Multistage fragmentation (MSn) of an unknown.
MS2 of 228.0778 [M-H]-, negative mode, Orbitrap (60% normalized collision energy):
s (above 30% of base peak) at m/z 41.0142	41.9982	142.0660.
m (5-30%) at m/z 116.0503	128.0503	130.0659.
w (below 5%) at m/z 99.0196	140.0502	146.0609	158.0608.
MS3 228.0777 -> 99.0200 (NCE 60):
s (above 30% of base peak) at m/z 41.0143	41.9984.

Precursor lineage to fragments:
C12H10N3O2- -(C9H7N)-> C3H3N2O2-
Formula: C12H11N3O2
Name: (5R)-2-imino-5-(1H-indol-3-ylmethyl)-5H-1,3-oxazol-4-ol
Smiles: NC1=NC(=O)C(Cc2c[nH]c3ccccc23)O1
